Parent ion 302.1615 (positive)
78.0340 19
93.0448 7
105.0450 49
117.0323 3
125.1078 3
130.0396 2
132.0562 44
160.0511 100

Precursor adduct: [M+H]+. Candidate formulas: C15H19N5O2 (+1.2 ppm), C10H19F4N5O (+5.5 ppm), C12H25F2NO3S (+6.3 ppm); 22 CHNOPSFCl formulas within 10 ppm. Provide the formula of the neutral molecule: C15H19N5O2. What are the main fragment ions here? 160.0511 C8H6N3O+; 132.0562 C7H6N3+; 105.0450 C6H5N2+. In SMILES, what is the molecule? Cc1ccn2ncc(C(=O)N(C)CCN3CCCC3=O)c2n1. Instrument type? Bruker timsTOF Pro 2. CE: 60 eV. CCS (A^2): 164.4.
